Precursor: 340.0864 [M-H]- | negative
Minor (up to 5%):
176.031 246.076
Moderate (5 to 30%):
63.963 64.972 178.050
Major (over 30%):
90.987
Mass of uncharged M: 341.0933. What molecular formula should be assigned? C15H19NO6S. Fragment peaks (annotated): 178.050 C9H8NO3-; 90.987 C2H3O2S-; 63.963 O2S-. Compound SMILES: COC(=O)c1cc(CNC(=O)C2CCS(=O)(=O)C2)ccc1OC. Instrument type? Bruker timsTOF Pro 2. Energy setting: 40 eV. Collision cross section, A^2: 185.5.
